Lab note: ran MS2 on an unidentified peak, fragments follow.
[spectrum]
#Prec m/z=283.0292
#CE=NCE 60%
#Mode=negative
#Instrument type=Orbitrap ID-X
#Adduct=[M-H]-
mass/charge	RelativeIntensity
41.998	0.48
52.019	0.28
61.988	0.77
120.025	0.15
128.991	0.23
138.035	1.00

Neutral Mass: 284.0364
Precursor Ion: C12H9ClFN2O3-
Fragments: 128.991 C6H3ClF-; 52.019 C3H2N-; 41.998 CNO-
Formula: C12H10ClFN2O3
Name: 1-[(2-chloro-4-fluorophenyl)methyl]-6-oxo-1,4,5,6-tetrahydropyridazine-3-carboxylic acid
Smiles: c1cc(F)cc(Cl)c1CN1N=C(C(=O)O)CCC1=O
